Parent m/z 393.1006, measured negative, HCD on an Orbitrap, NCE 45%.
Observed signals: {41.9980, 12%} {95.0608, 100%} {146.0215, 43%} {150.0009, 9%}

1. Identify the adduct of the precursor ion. [M-H]-
2. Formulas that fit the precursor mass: C14H29Cl2O6P (0.0 ppm), C18H17F3N4OS (+0.9 ppm), C9H18ClF3N8O4 (-3.3 ppm); 94 CHNOPSFCl formulas within 5 ppm
3. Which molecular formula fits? C18H17F3N4OS
4. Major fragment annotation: 41.9980 CNO-
5. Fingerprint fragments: 41.9980 = cyanate
6. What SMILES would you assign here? Cc1cc(C)n(C(CNC(=O)c2ccc(C(F)(F)F)nc2)c2ccsc2)n1
